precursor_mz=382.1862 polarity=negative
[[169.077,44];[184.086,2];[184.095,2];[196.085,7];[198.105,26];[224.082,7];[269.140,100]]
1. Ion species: [M+HCOO]-
2. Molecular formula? C19H23N5O
3. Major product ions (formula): 269.140 C15H17N4O-, 224.082 C13H10N3O-, 198.105 C12H12N3-, 169.077 C11H9N2-
4. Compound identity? N-(2-cyano-2-methylethyl)-N-ethyl-2-{[4-(4-methylpyrimidin-2-yl)phenyl]amino}acetamide
5. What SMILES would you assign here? CCN(CC(C)C#N)C(=O)CNc1ccc(-c2nccc(C)n2)cc1
6. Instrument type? Bruker timsTOF Pro 2
7. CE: 40 eV
8. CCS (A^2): 199.3
